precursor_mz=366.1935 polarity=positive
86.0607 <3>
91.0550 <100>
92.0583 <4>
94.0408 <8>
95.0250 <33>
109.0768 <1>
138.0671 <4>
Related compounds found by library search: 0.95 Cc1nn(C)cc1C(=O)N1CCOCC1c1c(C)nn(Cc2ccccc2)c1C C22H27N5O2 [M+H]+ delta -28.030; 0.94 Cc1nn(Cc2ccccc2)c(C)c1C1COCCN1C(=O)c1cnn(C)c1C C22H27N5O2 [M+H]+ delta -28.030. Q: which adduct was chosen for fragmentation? [M+H]+. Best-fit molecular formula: C20H23N5O2. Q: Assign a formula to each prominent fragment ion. 95.0250 C4H3N2O+; 94.0408 C4H4N3+; 91.0550 C7H7+. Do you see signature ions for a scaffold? 91.0550 = benzyl/tropylium. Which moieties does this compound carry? amide; benzene ring; morpholine; pyrazole. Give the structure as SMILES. Cc1nn(Cc2ccccc2)c(C)c1C1COCCN1C(=O)c1cc[nH]n1. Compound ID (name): 3-(1-benzyl-3,5-dimethyl-1H-pyrazol-4-yl)-4-(1H-pyrazole-3-carbonyl)morpholine. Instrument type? Bruker timsTOF Pro 2. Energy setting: 60 eV. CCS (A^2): 187.6.
